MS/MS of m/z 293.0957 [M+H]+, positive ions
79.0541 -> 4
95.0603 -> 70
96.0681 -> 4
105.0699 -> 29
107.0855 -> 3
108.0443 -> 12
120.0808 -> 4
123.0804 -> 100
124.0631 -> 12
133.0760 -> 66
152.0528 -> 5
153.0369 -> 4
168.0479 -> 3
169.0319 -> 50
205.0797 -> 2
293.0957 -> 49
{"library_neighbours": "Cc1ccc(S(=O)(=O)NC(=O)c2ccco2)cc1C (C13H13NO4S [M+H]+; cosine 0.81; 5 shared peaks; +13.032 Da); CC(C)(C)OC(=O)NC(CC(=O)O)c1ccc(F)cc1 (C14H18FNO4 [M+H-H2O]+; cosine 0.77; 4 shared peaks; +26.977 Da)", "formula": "C14H16N2O3S", "smiles": "Cc1ccc(S(=O)(=O)Nc2nocc2C2CC2)cc1C", "instrument": "Orbitrap ID-X", "collision_energy": "NCE 20%"}
